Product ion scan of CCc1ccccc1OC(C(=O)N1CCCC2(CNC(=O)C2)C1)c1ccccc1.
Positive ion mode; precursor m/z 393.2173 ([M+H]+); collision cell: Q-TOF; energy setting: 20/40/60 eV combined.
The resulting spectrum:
abundant | 91.0546 [C7H7+] 134.0970 [C9H12N+] 243.1498 [C15H19N2O+] 271.1448 [C16H19N2O2+] 393.2181 [C24H29N2O3+]
less abundant | 96.0813 [C6H10N+] 110.0605 [C6H8NO+] 153.1028 [C8H13N2O+] 155.1185 [C8H15N2O+] 211.1119 [C15H15O+] 214.1232 [C14H16NO+]
low abundance | 122.0605 [C7H8NO+] 138.0917 [C8H12NO+] 183.0801 [C13H11O+] 212.1110
Collision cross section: 196.5
